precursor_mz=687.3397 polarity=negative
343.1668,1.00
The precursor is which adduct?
[2M-H]-
What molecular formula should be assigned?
C19H24N2O4
Main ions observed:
343.1668 C19H23N2O4-
MS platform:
Bruker timsTOF Pro 2
Collision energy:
20 eV
Collision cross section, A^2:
258.6
